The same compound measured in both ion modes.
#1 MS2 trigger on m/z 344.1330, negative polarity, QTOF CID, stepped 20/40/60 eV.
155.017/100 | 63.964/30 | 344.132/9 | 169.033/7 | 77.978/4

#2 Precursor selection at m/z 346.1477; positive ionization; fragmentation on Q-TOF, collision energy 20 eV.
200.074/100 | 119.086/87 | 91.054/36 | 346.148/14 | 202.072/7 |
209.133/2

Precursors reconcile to 345.1403 from 344.1330 as [M-H]-; 345.1404 from 346.1477 as [M+H]+.
1. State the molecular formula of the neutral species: C19H23NO3S
2. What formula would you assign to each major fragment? from the [M+H]+ precursor, 200.074 C9H14NO2S+, 119.086 C9H11+, 91.054 C7H7+
3. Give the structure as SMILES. CCC(C(=O)NCCS(=O)(=O)Cc1ccccc1)c1ccccc1
